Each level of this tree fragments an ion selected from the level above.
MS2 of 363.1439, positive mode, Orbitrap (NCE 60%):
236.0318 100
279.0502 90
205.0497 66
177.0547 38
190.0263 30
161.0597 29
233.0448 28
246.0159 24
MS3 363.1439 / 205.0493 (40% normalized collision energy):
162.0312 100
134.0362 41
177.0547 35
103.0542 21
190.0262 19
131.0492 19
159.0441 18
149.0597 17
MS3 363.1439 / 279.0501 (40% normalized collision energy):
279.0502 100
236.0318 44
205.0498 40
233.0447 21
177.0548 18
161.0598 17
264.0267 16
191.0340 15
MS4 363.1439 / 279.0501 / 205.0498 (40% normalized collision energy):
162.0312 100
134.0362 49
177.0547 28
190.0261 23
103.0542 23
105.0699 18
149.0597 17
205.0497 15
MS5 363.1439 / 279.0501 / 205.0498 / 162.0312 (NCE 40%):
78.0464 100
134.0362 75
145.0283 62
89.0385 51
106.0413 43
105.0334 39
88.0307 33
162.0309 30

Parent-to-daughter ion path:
C19H23O7+, minus C8H14O3 gives C11H9O4+
C19H23O7+, minus C6H12 gives C13H11O7+, minus C2H2O3 gives C11H9O4+, minus C2H3O gives C9H6O3+
So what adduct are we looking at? [M+H]+. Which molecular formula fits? C19H22O7. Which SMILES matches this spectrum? O=C(OCCCCCC)c1cc(=O)c(O)c2c(O)c(O)c(OC)cc2c1. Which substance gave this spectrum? CU-CPT22.
